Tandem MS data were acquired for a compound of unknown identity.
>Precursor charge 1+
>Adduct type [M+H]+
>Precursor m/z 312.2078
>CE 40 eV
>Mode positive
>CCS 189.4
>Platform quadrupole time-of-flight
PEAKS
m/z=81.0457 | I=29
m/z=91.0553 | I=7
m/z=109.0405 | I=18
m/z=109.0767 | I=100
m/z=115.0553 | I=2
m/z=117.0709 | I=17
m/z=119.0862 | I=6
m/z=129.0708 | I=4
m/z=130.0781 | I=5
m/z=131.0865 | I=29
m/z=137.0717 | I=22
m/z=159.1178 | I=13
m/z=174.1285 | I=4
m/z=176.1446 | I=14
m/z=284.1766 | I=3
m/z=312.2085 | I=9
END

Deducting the [M+H]+ adduct from the precursor gives 312.2078 - 1.0073 = 311.2005 Da.
Considering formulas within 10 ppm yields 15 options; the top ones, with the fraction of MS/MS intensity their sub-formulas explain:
C16H26FN3O2 -1.2 ppm, 97%
C19H25N3O +2.4 ppm, 100%
C17H30NO2P -2.9 ppm, 35%
C12H22FN9 +7.4 ppm, 85%
C16H29N3OS -8.4 ppm, 97%
The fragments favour C19H25N3O (+2.4 ppm; RDBE 9).
My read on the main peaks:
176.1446 C12H18N+, loss of C7H8N2O
159.1178 C12H15+, loss of C7H11N3O
137.0717 C7H9N2O+, loss of C12H17N
131.0865 C10H11+, loss of C9H15N3O
117.0709 C9H9+, loss of C10H17N3O
109.0767 C6H9N2+, loss of C13H17NO
109.0405 C5H5N2O+, loss of C14H21N
91.0553 C7H7+, loss of C12H19N3O; benzyl/tropylium
81.0457 C4H5N2+, loss of C15H21NO
Record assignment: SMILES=CCc1ccc(C2CCN(C(=O)Cc3cnn(CC)c3)C2)cc1; formula=C19H25N3O
